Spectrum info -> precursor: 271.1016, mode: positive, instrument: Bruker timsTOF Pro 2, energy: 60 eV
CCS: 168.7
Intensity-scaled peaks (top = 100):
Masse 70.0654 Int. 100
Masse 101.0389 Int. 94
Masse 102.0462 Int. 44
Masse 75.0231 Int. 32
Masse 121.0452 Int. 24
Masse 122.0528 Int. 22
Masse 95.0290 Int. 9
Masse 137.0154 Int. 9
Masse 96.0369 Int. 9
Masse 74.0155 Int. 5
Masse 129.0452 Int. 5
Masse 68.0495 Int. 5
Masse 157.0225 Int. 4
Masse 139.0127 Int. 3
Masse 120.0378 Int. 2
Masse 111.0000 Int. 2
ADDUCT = [M+H]+
NEUTRAL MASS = 270.0935
PRECURSOR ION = C13H17ClFN2O+
FRAGMENTS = 137.0154 C8H6Cl+, 122.0528 C8H7F+, 121.0452 C8H6F+, 102.0462 C8H6+, 101.0389 C8H5+, 95.0290 C6H4F+, 75.0231 C6H3+, 70.0654 C4H8N+
DIAGNOSTIC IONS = 70.0654 = pyrrolinium (proline/pyrrolidine immonium)
FORMULA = C13H16ClFN2O
RDBE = 6
GROUPS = amide, secondary amine, benzene ring, pyrrolidine, aryl fluoride, aryl chloride
NAME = N-[1-(4-chloro-3-fluorophenyl)ethyl]pyrrolidine-2-carboxamide
SMILES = CC(NC(=O)C1CCCN1)c1ccc(Cl)c(F)c1
